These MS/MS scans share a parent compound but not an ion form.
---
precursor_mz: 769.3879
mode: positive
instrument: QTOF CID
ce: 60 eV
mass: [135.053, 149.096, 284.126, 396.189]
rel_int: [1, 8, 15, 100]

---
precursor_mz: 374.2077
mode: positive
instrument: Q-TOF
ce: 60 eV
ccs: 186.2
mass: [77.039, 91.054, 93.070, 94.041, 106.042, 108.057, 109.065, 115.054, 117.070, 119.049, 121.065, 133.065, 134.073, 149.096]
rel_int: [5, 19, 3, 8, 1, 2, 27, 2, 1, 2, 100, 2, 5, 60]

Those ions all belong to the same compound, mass 373.1993 from 769.3879 as [2M+Na]+; 373.2004 from 374.2077 as [M+H]+.
{"formula": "C20H27N3O4", "fragments": "from the [2M+Na]+ precursor, 396.189 C20H27N3NaO4+; 284.126 C15H19NNaO3+; 149.096 C10H13O+", "smiles": "COc1ccc(C(C)(C)C(=O)N2CCOC(c3noc(C(C)C)n3)C2)cc1"}
